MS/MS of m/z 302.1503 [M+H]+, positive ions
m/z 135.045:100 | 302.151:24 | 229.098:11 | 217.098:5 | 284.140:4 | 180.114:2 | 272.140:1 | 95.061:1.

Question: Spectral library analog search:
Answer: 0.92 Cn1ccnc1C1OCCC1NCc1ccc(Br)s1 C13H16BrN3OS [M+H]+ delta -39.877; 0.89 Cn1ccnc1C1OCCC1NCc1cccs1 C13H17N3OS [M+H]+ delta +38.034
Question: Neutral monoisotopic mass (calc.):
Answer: 301.1426
Question: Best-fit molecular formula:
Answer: C16H19N3O3
Question: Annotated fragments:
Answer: 284.140 C16H18N3O2+; 229.098 C13H13N2O2+; 135.045 C8H7O2+
Question: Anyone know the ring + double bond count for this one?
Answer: 9
Question: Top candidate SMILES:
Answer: Cn1nccc1C1OCCC1NCc1cccc2c1OCO2
Question: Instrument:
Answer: Bruker timsTOF Pro 2
Question: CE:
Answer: 20 eV
Question: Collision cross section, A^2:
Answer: 170.2
